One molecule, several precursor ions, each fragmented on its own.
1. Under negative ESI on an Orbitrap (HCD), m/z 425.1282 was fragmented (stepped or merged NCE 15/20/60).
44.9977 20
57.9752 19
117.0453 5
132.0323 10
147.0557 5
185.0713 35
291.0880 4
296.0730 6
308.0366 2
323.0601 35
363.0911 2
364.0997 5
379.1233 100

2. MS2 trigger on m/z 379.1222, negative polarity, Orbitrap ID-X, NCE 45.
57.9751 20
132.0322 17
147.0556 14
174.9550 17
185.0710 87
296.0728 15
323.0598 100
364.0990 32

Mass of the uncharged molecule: 380.1300 from 425.1282 as [M+HCOO]-; 380.1295 from 379.1222 as [M-H]-.
{"formula": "C20H20N4O2S", "fragments": "from the [M-H]- precursor, 364.0990 C19H16N4O2S-; 323.0598 C16H11N4O2S-", "smiles": "c1(NC(=O)C2CC2)ccc(-c2nnc(N(C)c3ccc(OC)cc3)s2)cc1"}
